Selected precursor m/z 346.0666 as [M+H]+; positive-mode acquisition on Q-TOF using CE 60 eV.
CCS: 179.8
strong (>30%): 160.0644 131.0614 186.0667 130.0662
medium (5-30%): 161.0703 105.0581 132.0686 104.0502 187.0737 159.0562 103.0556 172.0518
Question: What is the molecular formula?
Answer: C16H12FN3O3S
Question: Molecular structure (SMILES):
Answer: O=c1ccc(-c2cccc(NS(=O)(=O)c3cccc(F)c3)c2)n[nH]1
